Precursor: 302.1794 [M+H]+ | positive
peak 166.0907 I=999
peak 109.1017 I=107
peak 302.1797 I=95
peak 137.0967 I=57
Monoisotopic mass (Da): 301.1712
Which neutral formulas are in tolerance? C10H22F3N5O2 (-1.4 ppm), C15H27NO3S (+3.2 ppm), C13H24FN5S (-5.1 ppm), C12H23N5O4 (-9.6 ppm); 12 CHNOPSFCl formulas within 10 ppm
Formula: C15H27NO3S
What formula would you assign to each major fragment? 166.0907 C6H16NO2S+, 137.0967 C9H13O+, 109.1017 C8H13+
Proposed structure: CCS(=O)(=O)CC(C)N(C)C(=O)CC1CC2CCC1C2
MS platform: Bruker timsTOF Pro 2
Energy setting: 20 eV
Collision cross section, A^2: 169.7
